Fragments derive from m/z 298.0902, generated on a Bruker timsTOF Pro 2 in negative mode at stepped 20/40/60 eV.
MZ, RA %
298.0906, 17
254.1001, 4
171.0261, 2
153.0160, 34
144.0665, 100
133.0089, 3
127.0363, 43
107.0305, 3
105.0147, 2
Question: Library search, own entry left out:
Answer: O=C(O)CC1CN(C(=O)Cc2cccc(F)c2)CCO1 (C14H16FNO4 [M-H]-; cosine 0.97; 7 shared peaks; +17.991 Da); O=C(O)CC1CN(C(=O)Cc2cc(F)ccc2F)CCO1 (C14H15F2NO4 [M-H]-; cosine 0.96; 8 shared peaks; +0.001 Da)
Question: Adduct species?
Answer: [M-H]-
Question: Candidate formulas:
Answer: C14H15F2NO4 (+1.9 ppm), C15H11F2N5 (-2.6 ppm), C12H20F3NS2 (-4.8 ppm), C9H15F6NO3 (+6.2 ppm); 37 CHNOPSFCl formulas within 10 ppm
Question: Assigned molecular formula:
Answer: C14H15F2NO4
Question: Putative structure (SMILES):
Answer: O=C(O)CC1CN(C(=O)Cc2cccc(F)c2F)CCO1
Question: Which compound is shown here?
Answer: 2-{4-[2-(2,3-difluorophenyl)acetyl]morpholin-2-yl}acetic acid
